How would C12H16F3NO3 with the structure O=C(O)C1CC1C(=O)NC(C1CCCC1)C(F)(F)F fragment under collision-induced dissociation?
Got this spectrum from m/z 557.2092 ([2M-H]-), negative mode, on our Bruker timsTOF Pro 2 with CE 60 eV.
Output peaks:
strong (>30%): 68.9959 [CF3-] 234.1111 [C11H15F3NO-]
medium (5-30%): 164.1068 [C10H14NO-]
Ion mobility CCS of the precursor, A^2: 214.8
